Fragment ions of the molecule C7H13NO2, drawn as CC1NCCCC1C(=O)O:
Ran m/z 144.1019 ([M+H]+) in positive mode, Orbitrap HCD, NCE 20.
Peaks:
big peaks, above 30% of base peak: 126.092,144.103. mid-size peaks, 5-30%: 98.097. small peaks, below 5%: 44.050,55.054,58.065,101.060.
